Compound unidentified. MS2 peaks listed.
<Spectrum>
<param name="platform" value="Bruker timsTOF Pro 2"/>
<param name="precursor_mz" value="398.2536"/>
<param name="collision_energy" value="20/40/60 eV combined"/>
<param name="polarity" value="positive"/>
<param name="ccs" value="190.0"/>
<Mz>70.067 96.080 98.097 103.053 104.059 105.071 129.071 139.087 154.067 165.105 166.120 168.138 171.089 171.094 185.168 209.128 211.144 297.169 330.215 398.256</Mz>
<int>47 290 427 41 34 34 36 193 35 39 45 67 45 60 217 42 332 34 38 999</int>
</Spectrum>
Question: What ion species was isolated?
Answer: [M+H]+
Question: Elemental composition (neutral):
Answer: C22H31N5O2
Question: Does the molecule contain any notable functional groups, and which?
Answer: tertiary amine; urea; benzene ring; piperidine; pyrazole
Question: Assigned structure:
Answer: O=C(NCc1cccc(Cn2cccn2)c1)NC1CCN(CC2CCOC2)CC1
